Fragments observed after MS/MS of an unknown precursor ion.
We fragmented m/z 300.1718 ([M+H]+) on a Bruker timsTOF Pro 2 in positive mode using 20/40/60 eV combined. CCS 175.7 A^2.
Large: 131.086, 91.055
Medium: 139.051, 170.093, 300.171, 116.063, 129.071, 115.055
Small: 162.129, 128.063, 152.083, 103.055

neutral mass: 299.1634
precursor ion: C17H22N3O2+
fragments: 170.093 C7H12N3O2+; 162.129 C11H16N+; 139.051 C6H7N2O2+; 131.086 C10H11+; 129.071 C10H9+; 116.063 C9H8+; 115.055 C9H7+; 91.055 C7H7+
diagnostic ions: 91.055 = benzyl/tropylium
formula: C17H21N3O2
rdbe: 9
groups: amide, benzene ring
name: N-methyl-3-(3-methyl-1,2,4-oxadiazol-5-yl)-N-(1,2,3,4-tetrahydronaphthalen-2-yl)propanamide
smiles: Cc1noc(CCC(=O)N(C)C2CCc3ccccc3C2)n1
